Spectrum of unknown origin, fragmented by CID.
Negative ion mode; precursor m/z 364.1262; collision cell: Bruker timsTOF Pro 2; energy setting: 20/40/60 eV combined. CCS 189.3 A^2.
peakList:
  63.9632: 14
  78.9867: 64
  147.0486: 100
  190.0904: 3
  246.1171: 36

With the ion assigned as [M-H]-, the free molecule has mass 364.1262 + 1.0073 = 365.1335.
Accurate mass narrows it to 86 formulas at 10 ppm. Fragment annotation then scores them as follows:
C13H21F2N5O3S +0.4 ppm, 100%
C15H27NO5S2 +1.1 ppm, 100%
C17H24N3O2PS +2.2 ppm, 100%
Equal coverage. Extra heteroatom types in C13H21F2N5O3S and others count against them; C15H27NO5S2 stands (+1.1 ppm, RDBE 3).
Fragment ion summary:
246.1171 C11H20NO3S-, loss of C4H6O2S
147.0486 C6H11O2S-, loss of C9H15NO3S
78.9867 CH3O2S-, loss of C14H23NO3S
63.9632 O2S-, loss of C15H26NO3S
Substructures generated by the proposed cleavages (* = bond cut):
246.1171 *N(CCCC)C(=O)CS(=O)(=O)C1CCCC1
147.0486 *CS(=O)(=O)C1CCCC1
Formula C15H27NO5S2 - structure CCCCN(C(=O)CS(=O)(=O)C1CCCC1)C1CCS(=O)(=O)C1.
